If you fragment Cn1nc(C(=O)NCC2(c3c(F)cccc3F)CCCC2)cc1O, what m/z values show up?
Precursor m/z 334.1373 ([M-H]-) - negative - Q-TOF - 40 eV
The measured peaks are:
124.027 2 C5H4N2O2-
125.036 2 C5H5N2O2-
190.104 35 C12H13FN-
271.113 4
286.137 15 C16H17FN3O-
299.109 3 C16H14FN3O2-
314.131 100 C17H17FN3O2-
